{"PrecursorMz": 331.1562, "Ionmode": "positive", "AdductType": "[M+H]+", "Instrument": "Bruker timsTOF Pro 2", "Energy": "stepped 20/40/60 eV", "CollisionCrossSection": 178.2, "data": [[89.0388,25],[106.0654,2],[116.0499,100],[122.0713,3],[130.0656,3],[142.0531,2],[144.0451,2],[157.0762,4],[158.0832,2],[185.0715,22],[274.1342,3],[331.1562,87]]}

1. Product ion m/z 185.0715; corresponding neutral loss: C9H10N2
2. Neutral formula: C20H18N4O
3. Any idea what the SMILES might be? Cc1cc(C(=O)N(C)Cc2cccc(C#N)c2)nn1-c1ccccc1
